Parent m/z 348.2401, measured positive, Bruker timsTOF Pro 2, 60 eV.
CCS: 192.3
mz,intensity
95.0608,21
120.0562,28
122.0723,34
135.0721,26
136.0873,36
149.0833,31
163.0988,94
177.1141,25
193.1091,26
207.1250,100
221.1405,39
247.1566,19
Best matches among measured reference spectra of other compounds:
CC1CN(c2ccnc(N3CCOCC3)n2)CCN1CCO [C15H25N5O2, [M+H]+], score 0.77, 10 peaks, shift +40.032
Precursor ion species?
[M+H]+
Which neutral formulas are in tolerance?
C18H29N5O2 (+2.0 ppm), C17H34ClN3O2 (-3.3 ppm), C18H37NOS2 (+3.4 ppm), C15H33N5O2S (-7.7 ppm), C13H27F2N9 (-8.4 ppm); 14 CHNOPSFCl formulas within 10 ppm
Molecular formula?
C18H29N5O2
Fragment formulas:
221.1405 C11H17N4O+; 207.1250 C10H15N4O+; 163.0988 C8H11N4+
Which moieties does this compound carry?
tertiary amine, piperazine, morpholine, pyrimidine
Compound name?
4-{4-[(2R)-2-methyl-4-(oxan-4-yl)piperazin-1-yl]pyrimidin-2-yl}morpholine
Which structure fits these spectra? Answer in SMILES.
CC1CN(C2CCOCC2)CCN1c1ccnc(N2CCOCC2)n1
